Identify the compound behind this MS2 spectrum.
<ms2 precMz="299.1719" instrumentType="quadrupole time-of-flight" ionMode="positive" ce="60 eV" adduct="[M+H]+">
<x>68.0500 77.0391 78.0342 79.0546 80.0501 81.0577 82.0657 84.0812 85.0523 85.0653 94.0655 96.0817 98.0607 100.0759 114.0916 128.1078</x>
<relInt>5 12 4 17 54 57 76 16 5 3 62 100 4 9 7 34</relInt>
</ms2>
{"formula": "C13H22N4O4", "smiles": "COC1CC(CN(C)C(=O)Cn2nc(C)oc2=O)N(C)C1"}
